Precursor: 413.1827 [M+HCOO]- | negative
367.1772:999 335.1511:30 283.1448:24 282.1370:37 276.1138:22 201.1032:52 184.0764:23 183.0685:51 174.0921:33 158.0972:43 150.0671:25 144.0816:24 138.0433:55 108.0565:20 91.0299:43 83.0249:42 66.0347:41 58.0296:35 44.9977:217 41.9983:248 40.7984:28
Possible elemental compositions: C20H24N4O3 (-0.9 ppm), C15H24F4N4O2 (+2.6 ppm), C15H27F3N4OS (-3.4 ppm); 29 CHNOPSFCl formulas within 5 ppm. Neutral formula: C20H24N4O3. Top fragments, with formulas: 367.1772 C20H23N4O3-; 201.1032 C12H13N2O-; 138.0433 C6H6N2O2-; 91.0299 C5H3N2-; 41.9983 CNO-. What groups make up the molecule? amide; methoxy; benzene ring; indole; pyrrolidine. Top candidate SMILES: Cc1nnc(C2CC(OC)CN2C(=O)Cc2c[nH]c3c(CC)cccc23)o1. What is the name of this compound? 2-(7-ethyl-1H-indol-3-yl)-1-[(2R,4S)-4-methoxy-2-(5-methyl-1,3,4-oxadiazol-2-yl)pyrrolidin-1-yl]ethan-1-one. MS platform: Orbitrap ID-X, MSn scans merged into one pseudo-MS2. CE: stepped or merged NCE 15/20/40/60.
